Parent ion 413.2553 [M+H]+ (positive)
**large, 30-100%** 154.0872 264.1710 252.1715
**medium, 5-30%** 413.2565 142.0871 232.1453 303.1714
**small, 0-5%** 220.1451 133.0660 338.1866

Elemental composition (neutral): C23H32N4O3. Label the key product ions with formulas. 303.1714 C17H23N2O3+; 264.1710 C14H22N3O2+; 252.1715 C13H22N3O2+; 232.1453 C13H18N3O+; 154.0872 C8H12NO2+; 142.0871 C7H12NO2+. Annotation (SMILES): COCCN1C(=O)CC(CNC(=O)c2cc(C)cc(C)c2)C1c1cnn(C(C)C)c1. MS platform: Bruker timsTOF Pro 2. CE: 20 eV. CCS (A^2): 206.2.
